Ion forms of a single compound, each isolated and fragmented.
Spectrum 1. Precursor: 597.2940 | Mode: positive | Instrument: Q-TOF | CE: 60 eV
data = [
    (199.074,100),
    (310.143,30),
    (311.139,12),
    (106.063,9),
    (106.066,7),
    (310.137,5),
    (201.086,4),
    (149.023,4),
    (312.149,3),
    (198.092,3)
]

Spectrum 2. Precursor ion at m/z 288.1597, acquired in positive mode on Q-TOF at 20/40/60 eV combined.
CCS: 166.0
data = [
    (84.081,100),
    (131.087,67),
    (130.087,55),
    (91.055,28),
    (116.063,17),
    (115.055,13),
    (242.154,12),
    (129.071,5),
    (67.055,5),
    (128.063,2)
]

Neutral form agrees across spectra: 287.1524 from 597.2940 as [2M+Na]+, 287.1524 from 288.1597 as [M+H]+.
Q: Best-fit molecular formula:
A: C17H21NO3
Q: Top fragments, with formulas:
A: from the [2M+Na]+ precursor, 198.092 C13H12NO+; 106.066 C7H8N+; 106.063 C5H9NNa+
Q: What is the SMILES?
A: O=C(Cc1cccc(C2CC2)c1)NC1(C(=O)O)CCCC1
Q: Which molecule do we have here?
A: 1-[2-(3-cyclopropylphenyl)acetamido]cyclopentane-1-carboxylic acid
